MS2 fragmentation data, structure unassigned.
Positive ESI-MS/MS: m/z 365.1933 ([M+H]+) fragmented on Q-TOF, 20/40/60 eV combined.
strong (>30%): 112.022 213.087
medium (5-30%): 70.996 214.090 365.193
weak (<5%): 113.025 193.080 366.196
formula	C17H25FN6S
smiles	Cc1nc(CN2CC(F)CC2CN(C)Cc2nc(C3CC3)n[nH]2)cs1
